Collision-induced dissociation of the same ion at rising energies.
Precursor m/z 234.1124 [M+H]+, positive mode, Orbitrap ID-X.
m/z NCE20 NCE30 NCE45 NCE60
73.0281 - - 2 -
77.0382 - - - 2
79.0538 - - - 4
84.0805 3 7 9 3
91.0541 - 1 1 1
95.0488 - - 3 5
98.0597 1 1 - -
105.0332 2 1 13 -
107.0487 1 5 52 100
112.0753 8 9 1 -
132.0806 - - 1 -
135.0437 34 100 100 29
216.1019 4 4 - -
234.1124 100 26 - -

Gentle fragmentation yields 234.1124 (C13H16NO3+) as the main ion, while stronger fragmentation makes 107.0487 (C7H7O+) the main ion.
Question: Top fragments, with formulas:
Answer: 135.0437 C8H7O2+, 107.0487 C7H7O+, 105.0332 C7H5O+
Question: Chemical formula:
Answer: C13H15NO3
Question: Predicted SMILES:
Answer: O=C(O)c1ccc(CN2CCCCC2=O)cc1
